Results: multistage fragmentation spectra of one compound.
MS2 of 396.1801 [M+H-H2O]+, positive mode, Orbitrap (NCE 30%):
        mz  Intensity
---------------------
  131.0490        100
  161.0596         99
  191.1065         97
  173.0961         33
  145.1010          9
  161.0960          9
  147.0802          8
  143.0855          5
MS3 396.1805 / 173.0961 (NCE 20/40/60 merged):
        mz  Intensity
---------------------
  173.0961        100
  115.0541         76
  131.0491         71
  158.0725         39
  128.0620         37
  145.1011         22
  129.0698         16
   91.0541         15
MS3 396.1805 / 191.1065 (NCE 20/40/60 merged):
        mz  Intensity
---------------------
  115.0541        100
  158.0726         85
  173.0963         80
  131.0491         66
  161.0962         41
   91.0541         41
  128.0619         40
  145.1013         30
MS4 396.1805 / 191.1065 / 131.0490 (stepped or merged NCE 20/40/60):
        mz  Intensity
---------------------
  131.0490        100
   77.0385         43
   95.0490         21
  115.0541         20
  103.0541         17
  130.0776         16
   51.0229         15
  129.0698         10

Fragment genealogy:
C23H26NO5+, minus C11H13NO4 gives C12H13O+
C23H26NO5+, minus C11H11NO3 gives C12H15O2+, minus C3H8O gives C9H7O+
Formula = C23H27NO6
Smiles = COc1ccccc1C1(C(=O)NCCC(O)c2ccc3c(c2)OCO3)CCOCC1
